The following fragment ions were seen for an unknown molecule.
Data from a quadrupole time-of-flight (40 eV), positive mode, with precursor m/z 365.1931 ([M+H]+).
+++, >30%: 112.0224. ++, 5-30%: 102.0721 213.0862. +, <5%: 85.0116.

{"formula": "C17H25FN6S", "smiles": "Cc1ncsc1CN1CC(F)CC1CN(C)Cc1nc(C2CC2)n[nH]1"}
